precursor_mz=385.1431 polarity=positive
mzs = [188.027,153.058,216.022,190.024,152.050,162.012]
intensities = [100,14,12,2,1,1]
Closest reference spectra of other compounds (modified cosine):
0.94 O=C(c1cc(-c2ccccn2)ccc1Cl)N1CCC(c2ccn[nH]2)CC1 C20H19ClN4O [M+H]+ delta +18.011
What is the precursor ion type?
[M+H]+
Exact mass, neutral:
384.1353
Formula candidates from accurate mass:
C20H21ClN4O2 (+1.4 ppm), C16H27F2O4PS (+5.9 ppm), C13H25F4O6P (+8.7 ppm); 129 CHNOPSFCl formulas within 10 ppm
What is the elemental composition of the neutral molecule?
C20H21ClN4O2
Annotated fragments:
216.022 C12H7ClNO+, 188.027 C11H7ClN+, 153.058 C11H7N+
Compound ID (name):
1-{1-[2-chloro-5-(pyridin-2-yl)benzoyl]piperidin-3-yl}imidazolidin-2-one
Annotation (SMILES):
O=C(c1cc(-c2ccccn2)ccc1Cl)N1CCCC(N2CCNC2=O)C1
Instrument:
Bruker timsTOF Pro 2
Which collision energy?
60 eV
Collision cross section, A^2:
186.9
